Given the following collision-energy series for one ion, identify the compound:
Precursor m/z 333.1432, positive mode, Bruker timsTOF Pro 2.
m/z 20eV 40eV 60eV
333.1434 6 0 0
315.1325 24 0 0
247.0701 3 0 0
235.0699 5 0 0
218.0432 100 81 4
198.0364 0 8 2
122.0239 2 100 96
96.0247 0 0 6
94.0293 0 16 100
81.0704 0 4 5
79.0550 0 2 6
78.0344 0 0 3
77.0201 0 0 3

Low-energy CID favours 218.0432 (C9H7F3NO2+), whereas high-energy CID favours 94.0293 (C5H4NO+).
{"adduct": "[M+H]+", "fragments": "315.1325 C15H18F3N2O2+; 218.0432 C9H7F3NO2+; 122.0239 C6H4NO2+; 94.0293 C5H4NO+", "formula": "C15H19F3N2O3", "smiles": "C(C)(Oc1ncccc1C(=O)NCC1(CO)CCC1)C(F)(F)F"}
